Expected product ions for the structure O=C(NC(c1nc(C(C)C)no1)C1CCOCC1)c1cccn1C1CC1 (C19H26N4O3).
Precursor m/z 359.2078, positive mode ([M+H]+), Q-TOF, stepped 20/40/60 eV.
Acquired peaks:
- 77.0385 | 8 (C6H5+)
- 78.0355 | 3 (C5H4N+)
- 79.0542 | 15 (C6H7+)
- 80.0524 | 3
- 106.0655 | 82 (C7H8N+)
- 108.0814 | 2 (C7H10N+)
- 134.0607 | 100 (C8H8NO+)
- 359.2090 | 3 (C19H27N4O3+)
CCS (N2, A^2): 187.3
